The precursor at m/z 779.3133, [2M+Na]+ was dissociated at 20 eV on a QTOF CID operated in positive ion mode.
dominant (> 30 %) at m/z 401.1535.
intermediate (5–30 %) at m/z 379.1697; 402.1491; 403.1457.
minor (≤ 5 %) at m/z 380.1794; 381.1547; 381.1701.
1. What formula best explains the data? C19H26N2O4S
